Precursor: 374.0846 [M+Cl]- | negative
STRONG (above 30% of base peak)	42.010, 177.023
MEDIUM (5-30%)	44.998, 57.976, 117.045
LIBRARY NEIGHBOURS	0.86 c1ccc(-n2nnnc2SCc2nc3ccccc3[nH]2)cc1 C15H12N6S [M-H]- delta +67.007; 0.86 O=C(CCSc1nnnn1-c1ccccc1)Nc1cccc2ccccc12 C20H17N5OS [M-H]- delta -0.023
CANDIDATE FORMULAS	C8H21Cl2F2N7O (-0.2 ppm), C17H17N5OS (-0.5 ppm), C11H22ClF4N3S (-2.1 ppm), C14H24ClFNO3P (-4.2 ppm), C11H19ClF5N3O (+4.5 ppm); 32 CHNOPSFCl formulas within 5 ppm
FORMULA	C17H17N5OS
GROUPS	amide, thioether, benzene ring
SMILES	Cc1cccc(NC(=O)CCSc2nnnn2-c2ccccc2)c1
NAME	N-(3-methylphenyl)-3-[(1-phenyl-1H-tetraazol-5-yl)sulfanyl]propanamide
INSTRUMENT	Orbitrap ID-X, MSn scans merged into one pseudo-MS2
COLLISION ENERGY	merged NCE 15/20/40/60
